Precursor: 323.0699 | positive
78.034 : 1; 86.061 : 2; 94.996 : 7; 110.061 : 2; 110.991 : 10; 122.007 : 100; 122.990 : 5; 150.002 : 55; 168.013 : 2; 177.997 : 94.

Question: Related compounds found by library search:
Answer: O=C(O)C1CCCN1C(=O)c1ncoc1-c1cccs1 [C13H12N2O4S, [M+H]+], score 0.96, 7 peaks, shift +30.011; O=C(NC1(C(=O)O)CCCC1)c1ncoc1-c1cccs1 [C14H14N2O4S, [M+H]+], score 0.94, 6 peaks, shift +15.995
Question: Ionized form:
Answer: [M+H]+
Question: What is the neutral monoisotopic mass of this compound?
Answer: 322.0623
Question: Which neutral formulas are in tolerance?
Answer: C14H20ClFOS2 (-0.6 ppm), C14H14N2O5S (+0.9 ppm), C11H15FN2O6S (-2.7 ppm), C17H19ClS2 (+3.0 ppm), C12H13F3N2O3S (+8.5 ppm); 97 CHNOPSFCl formulas within 10 ppm
Question: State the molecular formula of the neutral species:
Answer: C14H14N2O5S
Question: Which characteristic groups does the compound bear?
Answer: carboxylic acid, amide, morpholine, thiophene
Question: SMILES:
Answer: OC(=O)CC1CN(C(=O)c2ncoc2-c2cccs2)CCO1
Question: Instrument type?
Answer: Bruker timsTOF Pro 2
Question: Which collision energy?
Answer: 40 eV
Question: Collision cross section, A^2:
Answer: 165.3
